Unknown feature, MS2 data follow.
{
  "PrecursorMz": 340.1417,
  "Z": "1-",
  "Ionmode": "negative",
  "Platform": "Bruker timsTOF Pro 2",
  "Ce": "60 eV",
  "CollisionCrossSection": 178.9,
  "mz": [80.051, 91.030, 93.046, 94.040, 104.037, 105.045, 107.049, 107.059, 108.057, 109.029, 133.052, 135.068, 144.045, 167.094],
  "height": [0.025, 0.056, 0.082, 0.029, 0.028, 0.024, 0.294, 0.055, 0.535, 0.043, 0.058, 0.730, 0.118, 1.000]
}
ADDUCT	[M-H]-
FORMULA	C17H19N5O3
GROUPS	amide, lactam, methoxy, benzene ring, pyrrolidine
NAME	2-{2-[(3S,4S)-3-methoxy-4-(1H-1,2,3-triazol-4-yl)pyrrolidin-1-yl]-2-oxoethyl}-2,3-dihydro-1H-isoindol-1-one
SMILES	COC1CN(C(=O)CN2Cc3ccccc3C2=O)CC1c1c[nH]nn1
